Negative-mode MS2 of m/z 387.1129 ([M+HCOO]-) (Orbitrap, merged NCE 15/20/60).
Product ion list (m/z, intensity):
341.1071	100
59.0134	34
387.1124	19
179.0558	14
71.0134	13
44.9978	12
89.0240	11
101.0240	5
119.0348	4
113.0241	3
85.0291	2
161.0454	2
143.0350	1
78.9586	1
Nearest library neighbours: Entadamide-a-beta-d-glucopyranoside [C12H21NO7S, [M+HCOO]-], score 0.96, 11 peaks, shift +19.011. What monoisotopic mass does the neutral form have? 342.1162. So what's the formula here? C12H22O11. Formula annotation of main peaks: 341.1071 C12H21O11-; 179.0558 C6H11O6-; 119.0348 C4H7O4-; 101.0240 C4H5O3-; 89.0240 C3H5O3-; 71.0134 C3H3O2-; 59.0134 C2H3O2-; 44.9978 CHO2-. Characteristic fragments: 113.0241 = hexuronic-acid or hexose ring fragment, 59.0134 = acetate or sugar cross-ring ion. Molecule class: Organic oxygen compounds > Organooxygen compounds > Carbohydrates and carbohydrate conjugates. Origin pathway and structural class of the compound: Carbohydrates / Saccharides / Disaccharides. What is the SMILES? C1(O)C(OC2OC(CO)C(O)C(O)C2O)OC(CO)C(O)C1O. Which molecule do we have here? trehalose. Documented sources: Caenorhabditis elegans, Streptomyces coelicolor, Streptomyces albidoflavus and others.
